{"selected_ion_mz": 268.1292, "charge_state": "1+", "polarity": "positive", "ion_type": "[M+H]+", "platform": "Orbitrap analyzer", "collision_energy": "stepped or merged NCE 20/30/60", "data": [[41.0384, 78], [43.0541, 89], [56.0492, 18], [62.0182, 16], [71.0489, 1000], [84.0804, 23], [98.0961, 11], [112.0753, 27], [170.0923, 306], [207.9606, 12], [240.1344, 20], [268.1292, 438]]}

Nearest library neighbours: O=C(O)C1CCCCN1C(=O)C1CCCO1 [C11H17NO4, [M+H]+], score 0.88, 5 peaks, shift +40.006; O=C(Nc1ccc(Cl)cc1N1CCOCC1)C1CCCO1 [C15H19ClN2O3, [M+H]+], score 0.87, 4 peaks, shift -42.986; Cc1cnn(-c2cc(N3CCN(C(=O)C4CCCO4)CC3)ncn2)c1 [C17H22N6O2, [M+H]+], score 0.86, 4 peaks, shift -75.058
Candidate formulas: C12H17N3O4 (+0.1 ppm), C12H23ClFNS (-1.7 ppm), C13H13N7 (-4.9 ppm); 6 CHNOPSFCl formulas within 5 ppm
Composition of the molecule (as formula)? C12H17N3O4
Main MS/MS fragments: 170.0923 C7H12N3O2+; 71.0489 C4H7O+; 43.0541 C3H7+; 41.0384 C3H5+
What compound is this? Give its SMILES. c1(=O)[nH]nc(C2CCN(C(=O)C3CCCO3)CC2)o1
